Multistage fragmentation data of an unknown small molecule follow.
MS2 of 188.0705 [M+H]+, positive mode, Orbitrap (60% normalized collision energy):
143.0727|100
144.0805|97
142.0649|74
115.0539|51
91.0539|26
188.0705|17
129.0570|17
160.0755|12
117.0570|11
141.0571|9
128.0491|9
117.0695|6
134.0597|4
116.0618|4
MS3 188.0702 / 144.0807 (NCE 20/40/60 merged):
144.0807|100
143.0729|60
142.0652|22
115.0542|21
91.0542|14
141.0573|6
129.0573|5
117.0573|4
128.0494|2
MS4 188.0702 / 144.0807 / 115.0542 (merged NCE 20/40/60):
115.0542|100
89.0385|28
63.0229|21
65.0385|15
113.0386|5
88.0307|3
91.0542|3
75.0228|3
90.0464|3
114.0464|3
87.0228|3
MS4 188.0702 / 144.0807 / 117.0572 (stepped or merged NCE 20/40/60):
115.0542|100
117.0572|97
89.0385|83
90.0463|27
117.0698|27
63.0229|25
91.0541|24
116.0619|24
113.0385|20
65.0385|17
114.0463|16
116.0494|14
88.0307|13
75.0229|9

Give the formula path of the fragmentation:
C11H10NO2+, minus CO2 gives C10H10N+, minus CH3N gives C9H7+
C11H10NO2+, minus CO2 gives C10H10N+, minus C2H3 gives C8H7N+
Candidate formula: C11H9NO2. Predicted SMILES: Cc1ccc(C(=O)O)c2cccnc12.
